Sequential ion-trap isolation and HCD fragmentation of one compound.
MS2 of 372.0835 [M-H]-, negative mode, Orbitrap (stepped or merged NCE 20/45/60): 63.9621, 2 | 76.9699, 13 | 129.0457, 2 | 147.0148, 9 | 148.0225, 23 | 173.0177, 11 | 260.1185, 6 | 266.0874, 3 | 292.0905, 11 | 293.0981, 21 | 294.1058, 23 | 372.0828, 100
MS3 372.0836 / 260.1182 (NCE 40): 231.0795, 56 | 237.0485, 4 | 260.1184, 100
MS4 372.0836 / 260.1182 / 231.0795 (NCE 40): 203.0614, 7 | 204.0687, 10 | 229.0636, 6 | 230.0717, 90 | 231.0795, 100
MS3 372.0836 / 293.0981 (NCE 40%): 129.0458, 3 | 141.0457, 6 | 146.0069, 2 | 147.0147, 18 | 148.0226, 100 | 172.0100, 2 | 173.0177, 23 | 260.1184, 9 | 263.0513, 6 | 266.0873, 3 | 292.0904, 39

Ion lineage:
C18H18N3O2S2-, minus CH3O2S gives C17H15N3S-
Formula	C18H19N3O2S2
Smiles	c1(-c2nc(-c3ccc(NS(C)(=O)=O)cc3)cs2)ccnc(CCC)c1
